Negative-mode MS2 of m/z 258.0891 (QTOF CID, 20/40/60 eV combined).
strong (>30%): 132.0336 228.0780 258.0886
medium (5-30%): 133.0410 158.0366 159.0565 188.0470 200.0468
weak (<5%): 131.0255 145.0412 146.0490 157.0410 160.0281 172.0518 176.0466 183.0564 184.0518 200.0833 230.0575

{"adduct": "[M-H]-", "candidate_formulas": "C7H19Cl2N5O (-1.1 ppm), C13H13N3O3 (+2.6 ppm), C7H15F2N3O5 (-6.2 ppm), C7H14N7O2P (+6.6 ppm), C8H13F4N3O2 (+7.7 ppm); 21 CHNOPSFCl formulas within 10 ppm", "formula": "C13H13N3O3", "precursor_ion": "C13H12N3O3-", "fragments": "228.0780 C12H10N3O2-; 188.0470 C9H6N3O2-; 158.0366 C8H4N3O-; 133.0410 C7H5N2O-; 132.0336 C7H4N2O-", "smiles": "O=C(c1ccc2[nH]c(=O)[nH]c2c1)N1CCC12COC2"}
